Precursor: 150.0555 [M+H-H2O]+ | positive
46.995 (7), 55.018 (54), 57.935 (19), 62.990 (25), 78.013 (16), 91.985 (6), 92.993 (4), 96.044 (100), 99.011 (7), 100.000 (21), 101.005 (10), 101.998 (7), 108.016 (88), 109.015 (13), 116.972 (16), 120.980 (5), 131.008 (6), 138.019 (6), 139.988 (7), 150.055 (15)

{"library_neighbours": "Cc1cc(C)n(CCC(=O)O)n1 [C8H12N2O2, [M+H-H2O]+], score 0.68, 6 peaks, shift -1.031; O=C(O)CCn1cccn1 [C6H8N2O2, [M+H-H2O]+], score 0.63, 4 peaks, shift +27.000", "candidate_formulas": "C8H9NO3 (+3.3 ppm), C5H10FNO4 (-3.6 ppm), C6H11F2NS (+4.6 ppm)", "formula": "C8H9NO3", "precursor_ion": "C8H8NO2+", "fragments": "96.044 C5H6NO+, 55.018 C3H3O+", "smiles": "O=C(O)CCn1ccccc1=O", "name": "3-(2-oxopyridin-1(2H)-yl)propanoic acid", "instrument": "Orbitrap ID-X", "collision_energy": "merged NCE 20/30/60"}
